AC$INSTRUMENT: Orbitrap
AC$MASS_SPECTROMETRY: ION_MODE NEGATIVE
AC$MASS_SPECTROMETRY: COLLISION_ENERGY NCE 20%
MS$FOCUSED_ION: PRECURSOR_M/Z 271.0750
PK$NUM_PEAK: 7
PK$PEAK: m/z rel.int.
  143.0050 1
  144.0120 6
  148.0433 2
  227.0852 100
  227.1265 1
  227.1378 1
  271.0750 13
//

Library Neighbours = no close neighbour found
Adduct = [M-H]-
Formula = C11H16N2O4S
Groups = carboxylic acid; sulfonamide; piperidine
Smiles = O=S(=O)(c1cc(C(=O)O)n(C)c1)N1CCCCC1
Name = 1-methyl-4-(piperidine-1-sulfonyl)-1H-pyrrole-2-carboxylic acid
